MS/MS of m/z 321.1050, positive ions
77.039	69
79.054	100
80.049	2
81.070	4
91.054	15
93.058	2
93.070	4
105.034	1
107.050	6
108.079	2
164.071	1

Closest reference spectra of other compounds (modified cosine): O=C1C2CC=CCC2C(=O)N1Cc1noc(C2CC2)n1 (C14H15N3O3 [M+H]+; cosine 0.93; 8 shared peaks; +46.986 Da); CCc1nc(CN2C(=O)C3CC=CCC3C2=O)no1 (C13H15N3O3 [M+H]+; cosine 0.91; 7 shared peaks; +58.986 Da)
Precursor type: [M+H]+
Elemental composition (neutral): C16H14F2N2O3
Ion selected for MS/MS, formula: C16H15F2N2O3+
Can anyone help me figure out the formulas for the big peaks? 107.050 C7H7O+; 93.070 C7H9+; 91.054 C7H7+; 81.070 C6H9+; 79.054 C6H7+; 77.039 C6H5+
Do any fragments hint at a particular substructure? 77.039 = phenyl
Name: N-(2,5-difluorophenyl)-2-(1,3-dioxo-2,3,3a,4,7,7a-hexahydro-1H-isoindol-2-yl)acetamide
Any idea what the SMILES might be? C12CC=CCC1C(=O)N(CC(=O)Nc1cc(F)ccc1F)C2=O
Instrument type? Bruker timsTOF Pro 2
Energy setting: 60 eV
CCS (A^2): 171.2
